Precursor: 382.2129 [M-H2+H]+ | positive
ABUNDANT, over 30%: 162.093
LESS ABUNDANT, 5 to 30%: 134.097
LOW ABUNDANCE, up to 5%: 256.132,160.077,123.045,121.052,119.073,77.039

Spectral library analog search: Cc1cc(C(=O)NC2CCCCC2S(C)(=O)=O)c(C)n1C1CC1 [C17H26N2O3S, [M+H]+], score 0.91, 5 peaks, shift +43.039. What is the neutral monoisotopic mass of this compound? 383.2209. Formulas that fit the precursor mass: C22H29N3O3 (+1.0 ppm), C21H34ClNO3 (-3.8 ppm), C17H38ClN3S2 (+4.5 ppm), C10H26F5N9O (+8.4 ppm); 47 CHNOPSFCl formulas within 10 ppm. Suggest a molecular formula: C22H29N3O3. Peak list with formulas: 162.093 C10H12NO+; 134.097 C9H12N+. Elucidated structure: Cc1cc(C(=O)NC2CCN(C(=O)c3cc(C)n(C4CC4)c3C)CC2)c(C)o1. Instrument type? Bruker timsTOF Pro 2. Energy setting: 40 eV. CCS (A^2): 201.5.
